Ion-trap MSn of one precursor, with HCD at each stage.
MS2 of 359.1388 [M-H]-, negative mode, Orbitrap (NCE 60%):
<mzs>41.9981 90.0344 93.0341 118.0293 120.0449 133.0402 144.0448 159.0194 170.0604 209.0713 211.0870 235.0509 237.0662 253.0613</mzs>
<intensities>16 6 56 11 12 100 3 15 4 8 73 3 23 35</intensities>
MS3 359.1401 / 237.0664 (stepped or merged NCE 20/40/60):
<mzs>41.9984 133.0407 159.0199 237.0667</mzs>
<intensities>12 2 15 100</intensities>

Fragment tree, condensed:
C22H19N2O3-, minus C8H10O gives C14H9N2O2-
Anyone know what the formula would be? C22H20N2O3. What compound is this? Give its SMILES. CCOc1ccccc1C(=O)Nc1cccc(NC(=O)c2ccccc2)c1.
